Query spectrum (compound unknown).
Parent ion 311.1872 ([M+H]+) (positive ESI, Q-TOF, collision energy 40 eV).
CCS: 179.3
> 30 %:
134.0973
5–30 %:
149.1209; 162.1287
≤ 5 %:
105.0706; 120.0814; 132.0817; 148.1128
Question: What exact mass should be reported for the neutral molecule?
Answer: 310.1794
Question: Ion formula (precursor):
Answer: C18H23N4O+
Question: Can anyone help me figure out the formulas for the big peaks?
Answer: 162.1287 C11H16N+; 149.1209 C10H15N+; 134.0973 C9H12N+
Question: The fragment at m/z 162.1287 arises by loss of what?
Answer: C7H7N3O
Question: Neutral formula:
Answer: C18H22N4O
Question: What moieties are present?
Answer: aniline nitrogen; benzene ring; pyrazole
Question: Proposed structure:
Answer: CCN(Cc1cc(-c2cnn(C)c2)no1)c1ccc(C)cc1C
